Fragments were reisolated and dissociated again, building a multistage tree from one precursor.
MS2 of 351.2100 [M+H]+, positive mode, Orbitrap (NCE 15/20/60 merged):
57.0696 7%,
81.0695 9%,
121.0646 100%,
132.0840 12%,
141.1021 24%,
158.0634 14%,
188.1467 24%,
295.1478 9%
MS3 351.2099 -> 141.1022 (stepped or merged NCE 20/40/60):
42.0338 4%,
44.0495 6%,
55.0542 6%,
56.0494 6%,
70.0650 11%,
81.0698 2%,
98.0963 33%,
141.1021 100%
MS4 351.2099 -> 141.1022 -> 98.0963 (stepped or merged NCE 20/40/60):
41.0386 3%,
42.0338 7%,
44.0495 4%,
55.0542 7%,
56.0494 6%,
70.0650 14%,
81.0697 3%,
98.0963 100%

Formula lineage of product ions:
C19H31N2O2S+ -(C12H18OS)-> C7H13N2O+ -(CHNO)-> C6H12N+
1. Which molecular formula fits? C19H30N2O2S
2. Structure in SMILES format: COc1ccc(CNC(=O)N2CCCCC2CSC(C)(C)C)cc1
